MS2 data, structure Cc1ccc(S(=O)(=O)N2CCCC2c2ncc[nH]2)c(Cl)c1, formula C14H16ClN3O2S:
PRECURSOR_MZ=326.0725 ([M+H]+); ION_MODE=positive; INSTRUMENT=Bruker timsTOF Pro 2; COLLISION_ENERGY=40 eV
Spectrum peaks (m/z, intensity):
[81.0463, 59] [C4H5N2+] / [82.0536, 117] [C4H6N2+] / [94.0657, 29] [C6H8N+] / [95.0612, 84] [C5H7N2+] / [106.0536, 234] / [107.0614, 210] / [108.0690, 466] [C6H8N2+] / [109.0764, 156] [C6H9N2+] / [119.0614, 327] / [121.0768, 1000] [C7H9N2+] / [125.0162, 660] / [141.0109, 268] / [153.0222, 202] / [188.9777, 848] [C7H6ClO2S+] / [258.0363, 181] [C11H13ClNO2S+] / [326.0748, 134] [C14H17ClN3O2S+]
